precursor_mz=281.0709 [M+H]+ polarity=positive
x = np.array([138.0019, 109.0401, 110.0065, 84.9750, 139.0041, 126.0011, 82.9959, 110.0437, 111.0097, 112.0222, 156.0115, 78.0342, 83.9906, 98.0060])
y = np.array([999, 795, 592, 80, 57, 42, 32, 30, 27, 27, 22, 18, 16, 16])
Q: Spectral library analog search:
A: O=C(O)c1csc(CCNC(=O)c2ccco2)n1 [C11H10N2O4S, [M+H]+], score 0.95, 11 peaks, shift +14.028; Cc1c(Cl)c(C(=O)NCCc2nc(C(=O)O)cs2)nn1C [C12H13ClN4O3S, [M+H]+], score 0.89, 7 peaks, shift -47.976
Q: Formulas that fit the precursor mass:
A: C9H6F2N8O (+1.3 ppm), C11H12N4O3S (+2.2 ppm), C13H10F2N2O3 (-8.3 ppm), C5H12ClF3N6O2 (-9.3 ppm); 42 CHNOPSFCl formulas within 10 ppm
Q: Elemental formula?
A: C11H12N4O3S
Q: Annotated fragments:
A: 138.0019 C6H4NOS+, 110.0065 C5H4NS+, 109.0401 C5H5N2O+
Q: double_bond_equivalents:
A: 8
Q: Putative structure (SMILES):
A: Cc1cc(C(=O)NCCc2nc(C(=O)O)cs2)n[nH]1
Q: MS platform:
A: Bruker timsTOF Pro 2
Q: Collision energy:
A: 60 eV
Q: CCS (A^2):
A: 161.4
